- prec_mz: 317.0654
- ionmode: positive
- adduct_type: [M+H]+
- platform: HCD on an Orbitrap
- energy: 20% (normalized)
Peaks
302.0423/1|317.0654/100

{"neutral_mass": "316.0583", "formula": "C16H12O7", "precursor_ion": "C16H13O7+", "class": "Phenylpropanoids and polyketides / Flavonoids", "np_class": "Shikimates and Phenylpropanoids > Flavonoids", "smiles": "c1cc(-c2oc3cc(O)cc(OC)c3c(=O)c2O)cc(O)c1O", "name": "Azaleatin", "reported_from": "Rhododendron luteum, Rhododendron dauricum, Carya illinoinensis, Rhododendron zoelleri and 52 more"}
